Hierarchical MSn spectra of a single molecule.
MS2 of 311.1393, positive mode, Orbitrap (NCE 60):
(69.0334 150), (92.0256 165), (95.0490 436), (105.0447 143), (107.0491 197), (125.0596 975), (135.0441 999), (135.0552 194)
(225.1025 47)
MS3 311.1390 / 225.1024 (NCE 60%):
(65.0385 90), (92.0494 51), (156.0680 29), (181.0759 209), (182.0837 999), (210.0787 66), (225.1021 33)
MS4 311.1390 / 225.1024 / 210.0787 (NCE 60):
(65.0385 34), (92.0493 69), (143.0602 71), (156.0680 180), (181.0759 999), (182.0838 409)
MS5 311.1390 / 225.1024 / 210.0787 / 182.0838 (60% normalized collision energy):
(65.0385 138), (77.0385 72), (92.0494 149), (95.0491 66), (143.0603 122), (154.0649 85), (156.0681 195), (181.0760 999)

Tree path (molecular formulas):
C18H19N2O3+, minus C4H6O2 gives C14H13N2O+, minus CH3 gives C13H10N2O+, minus CO gives C12H10N2+
{"adduct": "[M+H]+", "formula": "C18H18N2O3", "name": "5-(3-methoxybenzoyl)-4-methyl-1,3,4,5-tetrahydro-2H-1,5-benzodiazepin-2-one", "smiles": "c1(C(=O)N2c3ccccc3NC(=O)CC2C)cccc(OC)c1"}
